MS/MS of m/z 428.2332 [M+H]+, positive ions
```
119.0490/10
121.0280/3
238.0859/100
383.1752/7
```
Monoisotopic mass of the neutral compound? 427.2260. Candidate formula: C27H29N3O2. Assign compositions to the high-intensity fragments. 383.1752 C25H23N2O2+, 238.0859 C15H12NO2+, 119.0490 C8H7O+. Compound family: Anilides. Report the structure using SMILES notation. Cc1ccccc1C(=O)Nc1ccc(C(=O)N2CCCC(N(C)C)c3ccccc32)cc1. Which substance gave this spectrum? Mozavaptan. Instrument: Orbitrap ID-X. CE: 30% (normalized).
